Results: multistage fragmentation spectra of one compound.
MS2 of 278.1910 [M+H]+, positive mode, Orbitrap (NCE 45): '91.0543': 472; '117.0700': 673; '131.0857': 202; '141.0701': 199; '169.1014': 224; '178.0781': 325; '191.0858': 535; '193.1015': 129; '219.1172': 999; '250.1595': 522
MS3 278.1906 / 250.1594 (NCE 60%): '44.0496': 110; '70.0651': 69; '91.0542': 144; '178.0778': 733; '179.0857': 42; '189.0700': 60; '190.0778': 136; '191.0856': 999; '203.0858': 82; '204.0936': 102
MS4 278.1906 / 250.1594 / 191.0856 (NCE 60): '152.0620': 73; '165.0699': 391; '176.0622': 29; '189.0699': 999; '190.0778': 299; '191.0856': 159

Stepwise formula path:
C20H24N+, minus C2H4 gives C18H20N+, minus C3H9N gives C15H11+
Q: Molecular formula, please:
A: C20H23N
Q: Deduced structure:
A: CNCCCC12CCC(c3ccccc31)c1ccccc12
Q: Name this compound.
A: maprotiline
